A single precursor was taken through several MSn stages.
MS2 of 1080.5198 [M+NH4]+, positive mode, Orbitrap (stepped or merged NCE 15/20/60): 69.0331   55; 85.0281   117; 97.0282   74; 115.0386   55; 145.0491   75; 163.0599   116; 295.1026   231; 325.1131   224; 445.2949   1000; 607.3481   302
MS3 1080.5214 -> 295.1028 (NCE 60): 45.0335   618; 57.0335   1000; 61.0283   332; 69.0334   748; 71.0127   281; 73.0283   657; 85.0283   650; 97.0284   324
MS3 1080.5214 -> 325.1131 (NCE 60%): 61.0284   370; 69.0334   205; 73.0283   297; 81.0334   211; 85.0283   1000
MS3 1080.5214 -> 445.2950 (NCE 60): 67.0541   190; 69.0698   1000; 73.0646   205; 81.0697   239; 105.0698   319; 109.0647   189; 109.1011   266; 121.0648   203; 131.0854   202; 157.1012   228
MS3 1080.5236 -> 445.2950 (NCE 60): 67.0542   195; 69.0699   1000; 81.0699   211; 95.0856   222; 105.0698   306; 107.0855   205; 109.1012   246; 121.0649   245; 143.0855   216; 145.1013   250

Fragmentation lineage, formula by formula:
C50H82NO24+ -(C38H61NO14)-> C12H21O10+
C50H82NO24+ -(C23H41NO19)-> C27H41O5+
C50H82NO24+ -(C23H41NO19)-> C27H41O5+
Question: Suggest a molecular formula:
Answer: C50H78O24
Question: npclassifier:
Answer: Terpenoids > Steroids > Spirostane steroids
Question: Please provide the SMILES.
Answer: CC1CCC2(OC1)OC1CC3C4CCC5CC(OC6OC(CO)C(OC7OC(CO)C(O)C(OC8OCC(O)C(O)C8O)C7OC7OC(CO)C(O)C(O)C7O)C(O)C6O)C(O)CC5(C)C4=CC(=O)C3(C)C1C2C
